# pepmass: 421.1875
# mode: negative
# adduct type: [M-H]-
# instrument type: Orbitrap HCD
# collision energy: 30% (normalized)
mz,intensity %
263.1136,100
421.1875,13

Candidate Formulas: C13H32F2N6O3S2 (+0.6 ppm), C23H26N4O4 (-1.5 ppm), C17H35N4O2PS2 (+2.1 ppm), C16H26N10O2S (-3.1 ppm), C12H29ClF2N8O4 (-4.9 ppm); 65 CHNOPSFCl formulas within 5 ppm
Formula: C23H26N4O4
Groups: lactam, methoxy, tertiary amine, urea, benzene ring, morpholine
Smiles: COc1ccc2ccccc2c1C1NC(=O)NC2=C1C(=O)N(CCN1CCOCC1)C2
